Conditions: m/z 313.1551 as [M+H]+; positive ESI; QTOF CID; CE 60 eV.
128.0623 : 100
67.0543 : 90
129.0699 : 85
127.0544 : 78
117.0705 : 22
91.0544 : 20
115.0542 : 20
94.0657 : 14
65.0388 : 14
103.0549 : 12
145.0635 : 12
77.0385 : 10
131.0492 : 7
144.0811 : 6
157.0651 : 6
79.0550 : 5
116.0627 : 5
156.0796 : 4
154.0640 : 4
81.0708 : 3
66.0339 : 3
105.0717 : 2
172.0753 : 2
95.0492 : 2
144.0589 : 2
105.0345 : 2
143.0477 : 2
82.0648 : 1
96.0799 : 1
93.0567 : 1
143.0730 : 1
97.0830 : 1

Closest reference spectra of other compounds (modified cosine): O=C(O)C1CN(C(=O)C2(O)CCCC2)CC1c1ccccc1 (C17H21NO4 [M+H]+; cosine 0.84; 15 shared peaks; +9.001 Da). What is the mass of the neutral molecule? 312.1474. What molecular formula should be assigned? C18H20N2O3. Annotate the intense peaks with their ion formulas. 129.0699 C10H9+, 128.0623 C10H8+, 67.0543 C5H7+. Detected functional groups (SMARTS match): carboxylic acid, amide, nitrile, benzene ring, pyrrolidine. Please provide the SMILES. N1(C(=O)C2(C#N)CCCC2)CC(C(=O)O)C(c2ccccc2)C1.
